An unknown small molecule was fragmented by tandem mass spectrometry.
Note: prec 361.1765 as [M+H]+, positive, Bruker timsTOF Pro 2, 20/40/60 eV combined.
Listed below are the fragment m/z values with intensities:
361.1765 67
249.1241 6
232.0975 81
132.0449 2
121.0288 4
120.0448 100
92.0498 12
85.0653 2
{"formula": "C19H24N2O5", "smiles": "C1CC(C(=O)O)CCN1C(=O)c1ccc(NC(=O)C2CCCOC2)cc1"}
